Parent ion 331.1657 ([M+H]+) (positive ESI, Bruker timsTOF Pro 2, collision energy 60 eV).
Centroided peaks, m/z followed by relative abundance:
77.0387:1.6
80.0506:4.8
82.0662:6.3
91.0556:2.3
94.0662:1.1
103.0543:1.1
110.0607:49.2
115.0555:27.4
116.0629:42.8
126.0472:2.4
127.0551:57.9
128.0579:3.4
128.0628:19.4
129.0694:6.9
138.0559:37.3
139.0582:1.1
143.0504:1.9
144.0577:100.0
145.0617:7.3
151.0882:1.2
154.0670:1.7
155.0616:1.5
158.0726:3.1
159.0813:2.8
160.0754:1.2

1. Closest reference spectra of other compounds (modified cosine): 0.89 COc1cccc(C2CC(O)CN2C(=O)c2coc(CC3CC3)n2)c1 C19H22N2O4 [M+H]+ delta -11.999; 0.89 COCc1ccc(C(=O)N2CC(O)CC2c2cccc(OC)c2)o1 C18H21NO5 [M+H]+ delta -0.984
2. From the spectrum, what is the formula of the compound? C18H22N2O4
3. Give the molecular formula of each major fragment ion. 144.0577 C10H8O+; 127.0551 C10H7+; 110.0607 C6H8NO+
4. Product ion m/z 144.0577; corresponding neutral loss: C8H15N2O3
5. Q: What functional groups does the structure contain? amide; alcohol; methoxy; benzene ring; pyrrolidine
6. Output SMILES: CCCc1nc(C(=O)N2CC(O)CC2c2cccc(OC)c2)co1
